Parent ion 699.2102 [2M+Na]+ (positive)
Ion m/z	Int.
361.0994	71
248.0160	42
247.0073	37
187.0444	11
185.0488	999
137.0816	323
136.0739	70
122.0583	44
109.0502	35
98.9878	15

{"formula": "C16H19FN2O3S", "smiles": "CCCNC(=O)C(C)S(=O)Cc1coc(-c2ccc(F)cc2)n1", "name": "2-{[2-(4-fluorophenyl)-1,3-oxazol-4-yl]methanesulfinyl}-N-propylpropanamide", "instrument": "Bruker timsTOF Pro 2", "collision_energy": "60 eV", "ccs": "275.1"}
